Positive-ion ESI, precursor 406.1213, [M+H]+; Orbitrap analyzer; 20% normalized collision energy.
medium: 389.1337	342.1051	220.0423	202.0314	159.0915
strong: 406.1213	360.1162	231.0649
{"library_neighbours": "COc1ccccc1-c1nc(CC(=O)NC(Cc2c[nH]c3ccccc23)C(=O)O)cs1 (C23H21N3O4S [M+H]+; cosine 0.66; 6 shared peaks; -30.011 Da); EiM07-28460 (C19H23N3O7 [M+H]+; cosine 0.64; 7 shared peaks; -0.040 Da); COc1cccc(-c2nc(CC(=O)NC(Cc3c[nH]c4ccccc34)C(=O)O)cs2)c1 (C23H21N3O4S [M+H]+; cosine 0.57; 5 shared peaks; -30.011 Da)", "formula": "C22H19N3O3S", "fragments": "360.1162 C21H18N3OS+, 342.1051 C21H16N3S+, 202.0314 C11H8NOS+, 159.0915 C10H11N2+", "rdbe": "15", "name": "(2R)-3-(1H-indol-3-yl)-2-[2-(2-phenyl-1,3-thiazol-4-yl)acetamido]propanoic acid", "smiles": "O=C(Cc1csc(-c2ccccc2)n1)NC(Cc1c[nH]c2ccccc12)C(=O)O"}
